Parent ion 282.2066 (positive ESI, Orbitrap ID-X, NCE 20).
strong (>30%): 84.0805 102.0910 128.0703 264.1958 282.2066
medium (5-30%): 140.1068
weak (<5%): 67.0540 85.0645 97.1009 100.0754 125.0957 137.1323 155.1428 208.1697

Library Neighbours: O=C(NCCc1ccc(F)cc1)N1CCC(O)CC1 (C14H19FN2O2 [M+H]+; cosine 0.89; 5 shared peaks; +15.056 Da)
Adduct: [M+H]+
Formula: C16H27NO3
Fragments: 264.1958 C16H26NO2+; 140.1068 C8H14NO+; 128.0703 C6H10NO2+; 102.0910 C5H12NO+; 84.0805 C5H10N+
Rdbe: 4
Class: Pyrrolidines / N-acylpyrrolidines
Smiles: CC=CCCCCC(=O)C(C)C(=O)N1CCCC1CO
Reported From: Penicillium citrinum
